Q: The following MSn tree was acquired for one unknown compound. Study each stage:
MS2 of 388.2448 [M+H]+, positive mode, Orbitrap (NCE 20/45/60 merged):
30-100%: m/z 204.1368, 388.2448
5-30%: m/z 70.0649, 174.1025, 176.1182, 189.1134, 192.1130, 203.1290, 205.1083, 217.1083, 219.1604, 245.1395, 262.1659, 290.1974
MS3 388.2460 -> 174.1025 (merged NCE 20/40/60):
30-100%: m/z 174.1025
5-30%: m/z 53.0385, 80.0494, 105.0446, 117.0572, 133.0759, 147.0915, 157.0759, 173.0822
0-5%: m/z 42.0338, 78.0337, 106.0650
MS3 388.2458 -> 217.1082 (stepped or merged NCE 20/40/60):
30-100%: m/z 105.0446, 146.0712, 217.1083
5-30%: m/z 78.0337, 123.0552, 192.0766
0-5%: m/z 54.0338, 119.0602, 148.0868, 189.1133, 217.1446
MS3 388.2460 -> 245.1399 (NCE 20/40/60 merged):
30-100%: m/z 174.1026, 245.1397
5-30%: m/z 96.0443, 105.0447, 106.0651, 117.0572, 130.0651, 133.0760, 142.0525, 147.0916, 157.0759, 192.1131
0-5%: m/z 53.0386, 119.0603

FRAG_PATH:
C19H30N7O2+ -(C9H18N4O2)-> C10H12N3+
C19H30N7O2+ -(C8H17N3O)-> C11H13N4O+
C19H30N7O2+ -(C6H13N3O)-> C13H17N4O+
1. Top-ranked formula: C19H29N7O2
2. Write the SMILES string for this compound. n1c(C(=O)N(C)Cc2nc(CC)no2)nc(C)c(C)c1N1CCC(N(C)C)C1
